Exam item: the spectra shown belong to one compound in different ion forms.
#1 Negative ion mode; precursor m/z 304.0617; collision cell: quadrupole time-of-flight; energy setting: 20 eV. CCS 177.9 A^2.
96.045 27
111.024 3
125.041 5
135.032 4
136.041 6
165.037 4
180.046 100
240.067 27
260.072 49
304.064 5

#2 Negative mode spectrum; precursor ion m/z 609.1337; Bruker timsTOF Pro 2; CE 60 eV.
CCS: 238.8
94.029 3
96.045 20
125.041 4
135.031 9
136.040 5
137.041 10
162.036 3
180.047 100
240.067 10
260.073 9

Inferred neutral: 305.0690 from 304.0617 as [M-H]-; 305.0705 from 609.1337 as [2M-H]-
Q: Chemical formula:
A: C15H12FNO5
Q: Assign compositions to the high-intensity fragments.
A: from the [2M-H]- precursor, 260.073 C14H11FNO3-; 240.067 C14H10NO3-; 180.047 C9H7FNO2-; 137.041 C8H6FO-; 96.045 C5H6NO-
Q: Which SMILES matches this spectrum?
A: O=C(O)c1ccc(CNC(=O)C2Cc3cccc(F)c3O2)o1
Q: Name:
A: 5-{[(7-fluoro-2,3-dihydro-1-benzofuran-2-yl)formamido]methyl}furan-2-carboxylic acid
